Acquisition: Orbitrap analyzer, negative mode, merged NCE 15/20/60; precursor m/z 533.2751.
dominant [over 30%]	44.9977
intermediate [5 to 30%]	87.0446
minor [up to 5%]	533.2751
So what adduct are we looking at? [M+HCOO]-
Monoisotopic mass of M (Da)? 488.2774
What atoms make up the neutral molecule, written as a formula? C28H40O7
Give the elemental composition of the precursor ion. C29H41O9-
What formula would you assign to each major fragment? 87.0446 C4H7O2-, 44.9977 CHO2-
Class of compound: Steroids and steroid derivatives / Pregnane steroids
Proposed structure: C12CCC(OC(=O)CCC)(C(=O)COC(=O)CC)C1(C)CC(O)C1C2CCC2=CC(=O)CCC21C
Identify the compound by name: Hydrocortisone buteprate
